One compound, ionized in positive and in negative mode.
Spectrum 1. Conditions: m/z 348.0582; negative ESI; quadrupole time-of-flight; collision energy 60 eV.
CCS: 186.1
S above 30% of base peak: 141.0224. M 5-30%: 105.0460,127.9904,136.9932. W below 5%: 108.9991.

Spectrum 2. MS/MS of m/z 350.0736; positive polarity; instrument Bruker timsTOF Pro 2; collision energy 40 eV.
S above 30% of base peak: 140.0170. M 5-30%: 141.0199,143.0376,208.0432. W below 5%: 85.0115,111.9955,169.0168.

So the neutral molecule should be 349.0655 from 348.0582 as [M-H]-; 349.0663 from 350.0736 as [M+H]+.
1. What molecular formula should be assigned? C16H16ClN3O2S
2. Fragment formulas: from the [M-H]- precursor, 141.0224 C6H6ClN2-, 108.9991 C5H3NS-, 105.0460 C6H5N2-
3. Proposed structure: Cc1cc(NC(=O)C2CC2)sc1C(=O)N(C)c1ccc(Cl)cn1
